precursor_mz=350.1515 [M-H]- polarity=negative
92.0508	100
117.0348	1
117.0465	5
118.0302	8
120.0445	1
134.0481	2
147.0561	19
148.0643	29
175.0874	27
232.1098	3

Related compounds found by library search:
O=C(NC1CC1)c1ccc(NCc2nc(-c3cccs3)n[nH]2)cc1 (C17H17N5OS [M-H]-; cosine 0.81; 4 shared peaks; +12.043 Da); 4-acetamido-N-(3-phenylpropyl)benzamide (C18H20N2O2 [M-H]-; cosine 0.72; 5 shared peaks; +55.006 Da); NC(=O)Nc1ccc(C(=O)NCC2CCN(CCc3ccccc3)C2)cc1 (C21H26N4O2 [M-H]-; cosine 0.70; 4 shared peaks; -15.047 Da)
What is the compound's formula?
C20H21N3O3
Main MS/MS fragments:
175.0874 C10H11N2O-, 148.0643 C8H8N2O-, 147.0561 C8H7N2O-, 118.0302 C7H4NO-, 92.0508 C6H6N-
Substructures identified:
amide; benzene ring
Top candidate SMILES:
c1cc(NC(=O)CNC(=O)Cc2ccccc2)ccc1C(=O)NC1CC1
Which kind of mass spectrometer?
Bruker timsTOF Pro 2
CE:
60 eV
CCS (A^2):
200.0
